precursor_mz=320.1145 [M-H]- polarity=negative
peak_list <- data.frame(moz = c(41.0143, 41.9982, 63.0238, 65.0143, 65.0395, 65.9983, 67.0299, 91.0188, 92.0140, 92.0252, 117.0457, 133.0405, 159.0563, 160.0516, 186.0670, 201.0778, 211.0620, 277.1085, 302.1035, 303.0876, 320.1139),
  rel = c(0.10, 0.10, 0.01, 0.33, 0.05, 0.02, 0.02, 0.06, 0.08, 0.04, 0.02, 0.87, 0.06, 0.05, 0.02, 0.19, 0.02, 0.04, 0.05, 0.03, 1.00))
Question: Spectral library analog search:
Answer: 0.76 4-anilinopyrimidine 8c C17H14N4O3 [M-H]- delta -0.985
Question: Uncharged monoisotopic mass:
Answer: 321.1226
Question: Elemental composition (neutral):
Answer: C17H15N5O2
Question: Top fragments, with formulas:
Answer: 201.0778 C10H9N4O-; 133.0405 C7H5N2O-; 41.9982 CNO-
Question: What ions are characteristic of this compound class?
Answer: 41.9982 = cyanate
Question: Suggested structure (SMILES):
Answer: NC(=O)c1ccccc1Nc1ccnc(Nc2cccc(O)c2)n1
Question: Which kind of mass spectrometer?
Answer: Orbitrap ID-X, MSn scans merged into one pseudo-MS2
Question: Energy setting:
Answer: merged NCE 20/40/45/60
